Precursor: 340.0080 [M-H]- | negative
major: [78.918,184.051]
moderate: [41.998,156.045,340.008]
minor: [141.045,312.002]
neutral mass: 341.0164
formula: C16H12BrN3O
fragments: 184.051 C10H6N3O-; 78.918 Br-; 41.998 CNO-
diagnostic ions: 78.918 = bromide, 41.998 = cyanate
smiles: O=C(Nc1ccc(-c2ccn[nH]2)cc1)c1ccc(Br)cc1
name: 4-bromo-N-[4-(1H-pyrazol-3-yl)phenyl]benzamide
instrument: Orbitrap ID-X
collision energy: 45% (normalized)
